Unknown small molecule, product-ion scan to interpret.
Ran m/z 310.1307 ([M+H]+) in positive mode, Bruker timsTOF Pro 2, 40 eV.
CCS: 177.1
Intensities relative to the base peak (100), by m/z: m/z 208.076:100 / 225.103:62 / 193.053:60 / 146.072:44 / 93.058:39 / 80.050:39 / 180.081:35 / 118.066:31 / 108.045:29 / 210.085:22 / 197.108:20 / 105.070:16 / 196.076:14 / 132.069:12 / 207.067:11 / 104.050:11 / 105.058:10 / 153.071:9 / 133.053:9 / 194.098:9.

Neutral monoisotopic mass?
309.1226
Give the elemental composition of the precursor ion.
C16H16N5O2+
Which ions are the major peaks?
208.076 C14H10NO+; 93.058 C6H7N+; 80.050 C5H6N+
Annotate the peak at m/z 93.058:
C6H7N+
Which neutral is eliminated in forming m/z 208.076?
C2H6N4O
What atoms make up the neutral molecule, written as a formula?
C16H15N5O2
How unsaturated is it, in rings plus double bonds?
12
Anyone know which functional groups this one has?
amide, benzene ring
2D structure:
Cc1ccc(Oc2ccccc2NC(=O)Cn2cnnn2)cc1
What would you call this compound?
N-[2-(4-methylphenoxy)phenyl]-2-(1H-1,2,3,4-tetrazol-1-yl)acetamide
